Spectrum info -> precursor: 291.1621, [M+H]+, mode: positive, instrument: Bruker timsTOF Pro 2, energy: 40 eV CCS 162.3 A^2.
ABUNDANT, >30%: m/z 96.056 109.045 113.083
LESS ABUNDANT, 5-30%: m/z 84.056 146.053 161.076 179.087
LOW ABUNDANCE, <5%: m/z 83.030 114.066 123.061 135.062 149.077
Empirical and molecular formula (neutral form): C15H19FN4O
Structural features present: amide; benzene ring; aryl fluoride
Proposed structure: Cc1nc(CNC(=O)CC(C)Cc2cccc(F)c2)n[nH]1
